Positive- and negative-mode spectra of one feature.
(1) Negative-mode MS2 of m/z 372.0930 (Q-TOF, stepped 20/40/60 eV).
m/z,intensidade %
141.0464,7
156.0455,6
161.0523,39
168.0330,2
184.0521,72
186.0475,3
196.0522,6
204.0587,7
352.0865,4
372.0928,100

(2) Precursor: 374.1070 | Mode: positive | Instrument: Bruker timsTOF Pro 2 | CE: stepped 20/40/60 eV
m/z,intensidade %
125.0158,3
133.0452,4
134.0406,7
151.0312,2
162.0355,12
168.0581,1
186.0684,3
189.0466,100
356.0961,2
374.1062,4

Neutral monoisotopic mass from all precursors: 373.1003 from 372.0930 as [M-H]-, 373.0997 from 374.1070 as [M+H]+.
What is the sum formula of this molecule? C19H17ClFN3O2. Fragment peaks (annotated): from the [M+H]+ precursor, 186.0684 C9H13ClNO+. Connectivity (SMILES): O=C(NCC(CO)c1cccc(Cl)c1)c1c[nH]nc1-c1ccccc1F. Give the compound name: N-[2-(3-chlorophenyl)-3-hydroxypropyl]-3-(2-fluorophenyl)-1H-pyrazole-4-carboxamide.
